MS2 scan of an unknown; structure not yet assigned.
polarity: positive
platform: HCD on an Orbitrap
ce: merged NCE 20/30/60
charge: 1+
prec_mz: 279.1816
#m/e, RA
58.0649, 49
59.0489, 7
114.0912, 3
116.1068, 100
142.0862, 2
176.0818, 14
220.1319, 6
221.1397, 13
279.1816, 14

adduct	[M+H]+
neutral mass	278.1743
formula	C14H22N4O2
smiles	CCN(Cc1cc(-c2cnn(C)c2C)no1)C(C)CO
